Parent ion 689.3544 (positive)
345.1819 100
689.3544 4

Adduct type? [2M+H]+
Q: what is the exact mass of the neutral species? 344.1736
Neutral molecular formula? C19H24N2O4
Parent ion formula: C38H49N4O8+
Fragmentation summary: 345.1819 C19H25N2O4+
Instrument: Bruker timsTOF Pro 2
Collision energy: 20 eV
CCS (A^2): 263.2
